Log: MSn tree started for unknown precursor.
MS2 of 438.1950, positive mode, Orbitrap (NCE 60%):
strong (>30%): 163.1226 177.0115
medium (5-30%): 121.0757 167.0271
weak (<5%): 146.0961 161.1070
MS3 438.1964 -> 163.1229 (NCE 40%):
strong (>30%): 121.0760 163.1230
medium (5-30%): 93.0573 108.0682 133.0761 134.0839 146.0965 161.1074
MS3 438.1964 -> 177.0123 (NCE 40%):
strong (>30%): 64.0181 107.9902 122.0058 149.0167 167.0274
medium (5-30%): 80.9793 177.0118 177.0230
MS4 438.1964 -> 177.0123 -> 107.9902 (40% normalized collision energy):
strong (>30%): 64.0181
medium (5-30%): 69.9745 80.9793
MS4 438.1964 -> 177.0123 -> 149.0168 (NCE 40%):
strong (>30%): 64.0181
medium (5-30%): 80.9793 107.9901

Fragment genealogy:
C23H28N5O2S+ -(C13H13N3O2S)-> C10H15N2+
C23H28N5O2S+ -(C15H23N3O)-> C8H5N2OS+ -(CO)-> C7H5N2S+
{"adduct": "[M+H]+", "formula": "C23H27N5O2S", "smiles": "Cc1nsc2ncc(C(=O)NC(CCC)C(=O)Nc3cccc(N4CCCC4)c3)cc12"}
